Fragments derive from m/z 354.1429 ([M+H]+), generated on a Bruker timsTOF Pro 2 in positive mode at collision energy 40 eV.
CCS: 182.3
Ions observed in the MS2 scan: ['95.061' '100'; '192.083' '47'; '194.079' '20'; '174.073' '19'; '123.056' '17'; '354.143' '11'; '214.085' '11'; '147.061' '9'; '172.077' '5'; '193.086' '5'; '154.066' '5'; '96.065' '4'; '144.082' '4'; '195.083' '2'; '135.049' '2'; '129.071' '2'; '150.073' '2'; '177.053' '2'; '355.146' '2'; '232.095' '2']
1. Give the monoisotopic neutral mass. 353.1351
2. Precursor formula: C17H19F3N3O2+
3. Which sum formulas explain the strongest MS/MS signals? 214.085 C11H11F3N+, 95.061 C5H7N2+
4. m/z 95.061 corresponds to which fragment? C5H7N2+
5. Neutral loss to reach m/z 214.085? C6H8N2O2
6. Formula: C17H18F3N3O2
7. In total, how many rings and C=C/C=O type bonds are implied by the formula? 9
8. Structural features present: amide; alcohol; benzene ring; pyrrolidine; pyrazole; trifluoromethyl
9. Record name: 1-{4-hydroxy-2-[2-(trifluoromethyl)phenyl]pyrrolidin-1-yl}-2-(1-methyl-1H-pyrazol-4-yl)ethan-1-one
10. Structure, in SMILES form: c1ccc(C2CC(O)CN2C(=O)Cc2cnn(C)c2)c(C(F)(F)F)c1
